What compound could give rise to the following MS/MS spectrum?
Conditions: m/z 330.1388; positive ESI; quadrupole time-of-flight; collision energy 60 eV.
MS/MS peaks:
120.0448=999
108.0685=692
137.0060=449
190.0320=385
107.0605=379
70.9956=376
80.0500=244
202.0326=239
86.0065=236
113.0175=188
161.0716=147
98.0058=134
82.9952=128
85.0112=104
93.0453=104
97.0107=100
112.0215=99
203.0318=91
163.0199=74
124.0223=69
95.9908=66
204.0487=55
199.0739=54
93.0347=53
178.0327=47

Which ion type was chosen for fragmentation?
[M+H]+
Suggest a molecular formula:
C16H19N5OS
Structural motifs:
primary amine; benzene ring; thiazole
SMILES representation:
CC(C)Oc1ccc(-c2nc(-c3cn(CCN)nn3)cs2)cc1
